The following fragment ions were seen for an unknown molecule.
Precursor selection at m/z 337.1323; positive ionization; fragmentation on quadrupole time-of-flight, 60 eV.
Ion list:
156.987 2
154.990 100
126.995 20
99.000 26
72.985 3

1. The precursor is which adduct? [M+H]+
2. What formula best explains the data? C17H21ClN2O3
3. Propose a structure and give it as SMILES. C1CC(Oc2ccc(C(=O)NC3CCC(=O)NC3C)c(Cl)c2)C1
4. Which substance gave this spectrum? 2-chloro-4-cyclobutoxy-N-(2-methyl-6-oxopiperidin-3-yl)benzamide
